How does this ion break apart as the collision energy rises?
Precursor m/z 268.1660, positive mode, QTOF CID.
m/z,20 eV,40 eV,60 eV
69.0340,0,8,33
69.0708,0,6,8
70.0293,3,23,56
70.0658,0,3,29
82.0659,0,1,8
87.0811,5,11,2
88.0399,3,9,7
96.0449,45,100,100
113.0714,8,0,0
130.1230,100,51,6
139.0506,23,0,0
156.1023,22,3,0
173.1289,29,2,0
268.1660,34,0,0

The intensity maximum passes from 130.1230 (C7H16NO+) at low energy to 96.0449 (C5H6NO+) at high energy.
Adduct: [M+H]+
Fragments: 173.1289 C8H17N2O2+, 156.1023 C8H14NO2+, 139.0506 C6H7N2O2+, 130.1230 C7H16NO+, 96.0449 C5H6NO+, 87.0811 C5H11O+, 70.0658 C4H8N+, 70.0293 C3H4NO+
Formula: C13H21N3O3
Smiles: CCC1(C)CN(C(=O)NCc2ncoc2C)CCO1
